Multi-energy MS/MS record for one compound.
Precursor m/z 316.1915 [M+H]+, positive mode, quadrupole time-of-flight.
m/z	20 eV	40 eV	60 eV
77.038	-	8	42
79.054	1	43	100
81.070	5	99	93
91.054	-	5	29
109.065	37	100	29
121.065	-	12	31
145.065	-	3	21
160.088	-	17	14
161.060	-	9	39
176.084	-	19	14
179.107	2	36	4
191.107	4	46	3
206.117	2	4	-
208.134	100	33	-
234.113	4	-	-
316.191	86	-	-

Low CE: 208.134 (C12H18NO2+) most intense. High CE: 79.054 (C6H7+) most intense.
FORMULA	C19H25NO3
SMILES	C(=O)(C1C2CCCC21)N1CCC(c2cc(OC)cc(OC)c2)C1
